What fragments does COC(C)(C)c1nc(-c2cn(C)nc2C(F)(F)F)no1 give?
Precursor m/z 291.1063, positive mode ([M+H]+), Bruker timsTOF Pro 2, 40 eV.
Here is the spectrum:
m/z	intensité [%]
69.033	2
73.065	100
171.049	9
172.032	9
239.073	8
Collision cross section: 156.2
